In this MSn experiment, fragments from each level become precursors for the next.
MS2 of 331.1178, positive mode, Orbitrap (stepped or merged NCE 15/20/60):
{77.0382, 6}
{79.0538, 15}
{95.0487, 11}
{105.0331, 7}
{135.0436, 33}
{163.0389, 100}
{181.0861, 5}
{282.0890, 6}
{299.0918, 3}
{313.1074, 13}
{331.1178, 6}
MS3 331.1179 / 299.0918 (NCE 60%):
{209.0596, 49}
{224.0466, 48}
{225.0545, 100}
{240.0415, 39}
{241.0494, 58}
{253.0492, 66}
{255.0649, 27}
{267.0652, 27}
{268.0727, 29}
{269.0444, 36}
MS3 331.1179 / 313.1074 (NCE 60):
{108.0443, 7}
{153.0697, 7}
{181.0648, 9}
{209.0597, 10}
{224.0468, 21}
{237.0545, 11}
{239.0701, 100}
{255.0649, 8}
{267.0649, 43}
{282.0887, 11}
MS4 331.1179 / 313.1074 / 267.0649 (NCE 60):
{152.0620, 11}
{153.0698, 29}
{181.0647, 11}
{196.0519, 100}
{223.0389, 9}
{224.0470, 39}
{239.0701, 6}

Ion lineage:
C18H19O6+, minus CH4O gives C17H15O5+
C18H19O6+, minus H2O gives C18H17O5+, minus C2H6O gives C16H11O4+
1. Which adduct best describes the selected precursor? [M+H-H2O]+
2. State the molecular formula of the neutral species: C18H20O7
3. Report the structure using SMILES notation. COc1cc(C(O)c2cc3c(cc2CO)OCO3)cc(OC)c1OC
4. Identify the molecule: [6-(hydroxymethyl)-1,3-benzodioxol-5-yl](3,4,5-trimethoxyphenyl)methanol
